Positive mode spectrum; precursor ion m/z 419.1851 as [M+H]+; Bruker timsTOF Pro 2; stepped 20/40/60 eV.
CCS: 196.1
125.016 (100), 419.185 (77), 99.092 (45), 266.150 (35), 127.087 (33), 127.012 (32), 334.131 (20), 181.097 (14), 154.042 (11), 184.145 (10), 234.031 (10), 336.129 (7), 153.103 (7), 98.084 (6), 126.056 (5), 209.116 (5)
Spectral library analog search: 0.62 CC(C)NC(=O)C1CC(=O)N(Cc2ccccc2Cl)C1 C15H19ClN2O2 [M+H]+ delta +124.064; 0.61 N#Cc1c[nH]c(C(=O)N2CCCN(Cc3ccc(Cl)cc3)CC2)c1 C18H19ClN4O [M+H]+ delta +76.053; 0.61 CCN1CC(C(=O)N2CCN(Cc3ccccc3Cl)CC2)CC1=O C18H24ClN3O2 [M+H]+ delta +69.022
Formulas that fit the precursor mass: C21H27ClN4O3 (+1.6 ppm), C17H32ClFO8 (+2.0 ppm), C19H26F4N4S (-8.6 ppm), C14H32FN4O5PS (-8.8 ppm); 148 CHNOPSFCl formulas within 10 ppm
Formula: C21H27ClN4O3
Major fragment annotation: 334.131 C17H21ClN3O2+, 266.150 C13H20N3O3+, 184.145 C9H18N3O+, 181.097 C9H13N2O2+, 154.042 C8H9ClN+, 127.087 C6H11N2O+, 125.016 C7H6Cl+, 99.092 C5H11N2+
Compound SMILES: O=C(CN1CCN(C(=O)C2CC(=O)N(Cc3ccccc3Cl)C2)CC1)NC1CC1
